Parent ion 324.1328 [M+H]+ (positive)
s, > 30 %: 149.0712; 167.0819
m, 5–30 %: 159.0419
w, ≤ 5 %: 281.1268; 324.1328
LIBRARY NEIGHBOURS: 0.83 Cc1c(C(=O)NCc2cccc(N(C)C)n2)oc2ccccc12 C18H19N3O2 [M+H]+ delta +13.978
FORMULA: C16H16F3N3O
PRECURSOR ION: C16H17F3N3O+
FRAGMENTS: 159.0419 C8H6F3+; 149.0712 C8H9N2O+
RDBE: 9
NAME: N-{[3-(TRIFLUOROMETHYL)PHENYL]METHYL}-4H,5H,6H,7H-PYRAZOLO[1,5-A]PYRIDINE-2-CARBOXAMIDE
SMILES: O=C(NCc1cccc(C(F)(F)F)c1)c1cc2n(n1)CCCC2
INSTRUMENT: Orbitrap ID-X
COLLISION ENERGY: NCE 30%
